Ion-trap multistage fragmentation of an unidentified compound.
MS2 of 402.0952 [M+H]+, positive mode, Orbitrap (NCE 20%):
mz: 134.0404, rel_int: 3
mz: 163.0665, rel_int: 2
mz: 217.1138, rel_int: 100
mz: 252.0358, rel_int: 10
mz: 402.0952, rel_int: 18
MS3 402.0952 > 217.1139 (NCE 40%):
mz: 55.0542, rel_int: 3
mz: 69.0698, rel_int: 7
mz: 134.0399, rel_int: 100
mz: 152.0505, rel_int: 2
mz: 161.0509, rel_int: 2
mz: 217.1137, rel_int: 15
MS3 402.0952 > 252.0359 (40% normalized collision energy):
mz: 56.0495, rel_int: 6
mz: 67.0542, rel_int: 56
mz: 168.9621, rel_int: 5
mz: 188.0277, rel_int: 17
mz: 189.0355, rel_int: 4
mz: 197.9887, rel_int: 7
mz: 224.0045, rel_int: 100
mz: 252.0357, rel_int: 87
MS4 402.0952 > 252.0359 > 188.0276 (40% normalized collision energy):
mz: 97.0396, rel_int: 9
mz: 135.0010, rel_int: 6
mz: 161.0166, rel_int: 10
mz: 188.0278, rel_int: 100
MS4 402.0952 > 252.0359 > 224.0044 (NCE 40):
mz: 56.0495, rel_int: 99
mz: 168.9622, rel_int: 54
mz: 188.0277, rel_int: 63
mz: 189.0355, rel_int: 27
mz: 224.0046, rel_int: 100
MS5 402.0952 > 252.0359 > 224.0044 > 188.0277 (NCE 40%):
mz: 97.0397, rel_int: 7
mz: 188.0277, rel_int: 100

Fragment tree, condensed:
C19H18ClFN5S+ -(C6H4ClN3S)-> C13H14FN2+
C19H18ClFN5S+ -(C8H7FN2)-> C11H11ClN3S+ -(C2H5Cl)-> C9H6N3S+
C19H18ClFN5S+ -(C8H7FN2)-> C11H11ClN3S+ -(C2H4)-> C9H7ClN3S+ -(ClH)-> C9H6N3S+
{"formula": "C19H17ClFN5S", "class": "Benzylpiperidines", "smiles": "N#Cc1cc(CN2CCC(Nc3ncnc4sc(Cl)cc34)CC2)ccc1F"}
